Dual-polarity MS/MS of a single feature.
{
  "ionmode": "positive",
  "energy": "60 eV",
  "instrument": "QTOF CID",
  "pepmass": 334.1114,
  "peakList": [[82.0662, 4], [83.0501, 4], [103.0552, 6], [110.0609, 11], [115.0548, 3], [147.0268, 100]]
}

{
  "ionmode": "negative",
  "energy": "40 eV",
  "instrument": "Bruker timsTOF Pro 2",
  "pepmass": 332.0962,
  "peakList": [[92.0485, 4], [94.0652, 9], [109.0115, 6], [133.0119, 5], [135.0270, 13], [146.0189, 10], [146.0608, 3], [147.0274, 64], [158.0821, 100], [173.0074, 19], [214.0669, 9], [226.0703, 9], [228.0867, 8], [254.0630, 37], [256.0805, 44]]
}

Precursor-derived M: 333.1041 from 334.1114 as [M+H]+, 333.1035 from 332.0962 as [M-H]-.
1. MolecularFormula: C17H19NO4S
2. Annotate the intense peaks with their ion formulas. from the [M+H]+ precursor, 147.0268 C9H7S+; 110.0609 C6H8NO+; 83.0501 C5H7O+; 82.0662 C5H8N+
3. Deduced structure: COCC1(C(=O)O)CCN(C(=O)Cc2csc3ccccc23)C1
